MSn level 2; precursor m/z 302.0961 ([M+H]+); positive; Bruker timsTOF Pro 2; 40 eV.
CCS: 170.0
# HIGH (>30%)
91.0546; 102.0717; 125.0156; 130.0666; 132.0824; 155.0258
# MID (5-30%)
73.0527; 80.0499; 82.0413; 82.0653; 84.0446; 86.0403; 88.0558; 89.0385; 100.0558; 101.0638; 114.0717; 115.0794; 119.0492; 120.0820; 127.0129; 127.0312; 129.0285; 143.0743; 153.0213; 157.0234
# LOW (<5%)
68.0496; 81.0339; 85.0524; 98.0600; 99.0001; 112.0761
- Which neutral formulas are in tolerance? C14H17ClFNO3 (+2.4 ppm), C14H20ClNO2S (-5.0 ppm), C17H16ClNO2 (+6.2 ppm), C15H12FN3O3 (+8.5 ppm), C11H21ClFNO3S (-8.8 ppm); 44 CHNOPSFCl formulas within 10 ppm
- Anyone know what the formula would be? C14H17ClFNO3
- Which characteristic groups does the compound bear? amide; alcohol; benzene ring; pyrrolidine; aryl chloride
- In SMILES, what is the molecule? Cc1cc(OCC(=O)N2CC(F)CC2CO)ccc1Cl
